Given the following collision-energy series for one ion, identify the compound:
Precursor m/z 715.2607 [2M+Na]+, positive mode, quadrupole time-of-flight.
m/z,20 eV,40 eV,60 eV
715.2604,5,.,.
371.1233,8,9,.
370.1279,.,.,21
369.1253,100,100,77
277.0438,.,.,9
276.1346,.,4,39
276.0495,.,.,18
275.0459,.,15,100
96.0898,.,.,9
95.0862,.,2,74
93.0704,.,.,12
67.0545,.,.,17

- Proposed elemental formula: C18H22N2O3S
- Connectivity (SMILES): Cc1nc(S(=O)(=O)N(C)C(C2CC2)C2CC2)c(-c2ccccc2)o1
- What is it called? N-(dicyclopropylmethyl)-N,2-dimethyl-5-phenyl-1,3-oxazole-4-sulfonamide
